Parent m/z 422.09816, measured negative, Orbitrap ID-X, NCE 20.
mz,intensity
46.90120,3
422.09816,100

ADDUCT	[M-H]-
NEUTRAL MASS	423.1053
CANDIDATE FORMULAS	C22H18FN3O3S (+0.3 ppm), C24H22ClNO2S (-1.3 ppm), C14H22FN5O5S2 (+1.9 ppm); 109 CHNOPSFCl formulas within 5 ppm
FORMULA	C22H18FN3O3S
RDBE	15
SMILES	O=S(C)(=O)c1ccc(C)c(C(=O)Nc2ccc(-c3nc4c(F)cccc4[nH]3)cc2)c1
